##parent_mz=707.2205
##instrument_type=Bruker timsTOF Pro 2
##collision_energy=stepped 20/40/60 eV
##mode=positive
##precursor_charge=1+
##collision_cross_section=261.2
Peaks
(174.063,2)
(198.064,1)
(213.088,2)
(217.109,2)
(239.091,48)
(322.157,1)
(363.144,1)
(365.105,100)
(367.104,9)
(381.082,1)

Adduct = [2M+Na]+
Formula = C17H18N4O2S
Fragments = 239.091 C11H12N4NaO+
Groups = amide; benzene ring; pyrazole
Smiles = Cn1ncc(C(=O)NCCS(=O)c2ccccc2)c1-n1cccc1
